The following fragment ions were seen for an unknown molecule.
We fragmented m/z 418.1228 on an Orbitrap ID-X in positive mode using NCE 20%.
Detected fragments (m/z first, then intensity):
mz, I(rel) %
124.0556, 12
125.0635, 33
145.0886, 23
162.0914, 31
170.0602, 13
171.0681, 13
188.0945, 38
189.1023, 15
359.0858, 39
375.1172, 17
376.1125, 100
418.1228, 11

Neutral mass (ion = [M+H]+): 418.1228 - 1.0073 = 417.1155 Da.
The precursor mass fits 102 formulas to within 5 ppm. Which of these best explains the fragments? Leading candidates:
C12H16FN9O7 -0.4 ppm, 100%
C20H20FN3O4S -0.8 ppm, 100%
C21H13F2N7O +1.3 ppm, 100%
Tied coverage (C20H20FN3O4S / C12H16FN9O7). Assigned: C20H20FN3O4S | -0.8 ppm | RDBE 12
How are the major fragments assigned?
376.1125 C18H19FN3O3S+, loss of ketene (C2H2O)
359.0858 C18H16FN2O3S+, loss of C2H5NO
189.1023 C11H13N2O+, loss of C9H8FNO3S
188.0945 C11H12N2O+, loss of C9H9FNO3S
145.0886 C10H11N+, loss of C10H10FN2O4S
Fragments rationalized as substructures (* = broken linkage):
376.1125 *Nc1onc(C)c1-c1ccc(C)c(S(=O)(=O)Nc2ccc(F)cc2C)c1
359.0858 *c1onc(C)c1-c1ccc(C)c(S(=O)(=O)Nc2ccc(F)cc2C)c1
189.1023 *Nc1onc(C)c1-c1ccc(C)c(*)c1
188.0945 *Nc1onc(C)c1-c1ccc(C)c(*)c1
The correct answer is N-(4-{3-[(4-FLUORO-2-METHYLPHENYL)SULFAMOYL]-4-METHYLPHENYL}-3-METHYL-1,2-OXAZOL-5-YL)ACETAMIDE, C20H20FN3O4S, SMILES CC(=O)Nc1onc(C)c1-c1ccc(C)c(S(=O)(=O)Nc2ccc(F)cc2C)c1.
